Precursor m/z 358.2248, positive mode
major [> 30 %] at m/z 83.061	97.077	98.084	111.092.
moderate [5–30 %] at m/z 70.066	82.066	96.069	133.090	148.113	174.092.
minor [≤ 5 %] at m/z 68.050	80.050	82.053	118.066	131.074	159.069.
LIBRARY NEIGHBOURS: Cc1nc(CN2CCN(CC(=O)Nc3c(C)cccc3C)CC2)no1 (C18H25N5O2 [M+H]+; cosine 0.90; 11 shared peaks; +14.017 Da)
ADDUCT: [M+H]+
FORMULA: C19H27N5O2
SMILES: Cc1noc(CN2CCN(CC(=O)Nc3ccccc3C(C)C)CC2)n1
INSTRUMENT: Bruker timsTOF Pro 2
COLLISION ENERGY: 60 eV
CCS: 194.8
